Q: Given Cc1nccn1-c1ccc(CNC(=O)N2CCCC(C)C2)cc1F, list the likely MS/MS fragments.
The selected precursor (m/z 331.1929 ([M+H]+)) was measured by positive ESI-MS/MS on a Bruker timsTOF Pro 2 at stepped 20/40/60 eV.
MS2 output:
{232.090;100,331.194;56,148.057;15,190.091;12}
CCS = 189.2
